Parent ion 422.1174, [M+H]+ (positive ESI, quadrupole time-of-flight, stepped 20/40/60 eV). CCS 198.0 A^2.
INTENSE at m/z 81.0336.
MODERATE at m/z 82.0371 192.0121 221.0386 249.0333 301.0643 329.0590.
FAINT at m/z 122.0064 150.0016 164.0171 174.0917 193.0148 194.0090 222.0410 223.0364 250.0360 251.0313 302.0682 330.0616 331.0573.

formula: C22H19N3O4S
name: 2-{N-[(furan-2-yl)methyl]-1-[5-methyl-2-(thiophen-2-yl)-1,3-oxazol-4-yl]formamido}-N-phenylacetamide
smiles: Cc1oc(-c2cccs2)nc1C(=O)N(CC(=O)Nc1ccccc1)Cc1ccco1
